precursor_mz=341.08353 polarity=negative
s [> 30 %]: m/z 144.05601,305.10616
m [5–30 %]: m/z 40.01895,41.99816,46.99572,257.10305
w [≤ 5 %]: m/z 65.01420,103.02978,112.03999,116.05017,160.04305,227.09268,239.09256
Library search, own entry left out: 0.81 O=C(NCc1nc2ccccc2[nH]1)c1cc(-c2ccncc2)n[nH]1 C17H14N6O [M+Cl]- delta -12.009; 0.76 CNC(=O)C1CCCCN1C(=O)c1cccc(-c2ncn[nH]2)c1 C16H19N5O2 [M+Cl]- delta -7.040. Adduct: [M+Cl]-. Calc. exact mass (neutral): 306.1150. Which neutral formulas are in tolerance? C11H16F2N4O4 (+0.5 ppm), C7H21ClFN6O2P (+1.7 ppm), C14H18N4O2S (-3.0 ppm), C8H17F3N4O5 (-3.2 ppm), C14H24ClO3P (-3.4 ppm); 23 CHNOPSFCl formulas within 5 ppm. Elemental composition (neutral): C14H18N4O2S. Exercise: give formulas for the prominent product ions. 305.10616 C14H17N4O2S-, 144.05601 C8H6N3-, 46.99572 CH3S-, 41.99816 CNO-, 40.01895 C2H2N-. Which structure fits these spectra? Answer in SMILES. CSCCC(CO)NC(=O)c1cc(-c2ccccn2)n[nH]1. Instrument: Orbitrap ID-X, MSn scans merged into one pseudo-MS2. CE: NCE 15/20/40/60 merged.
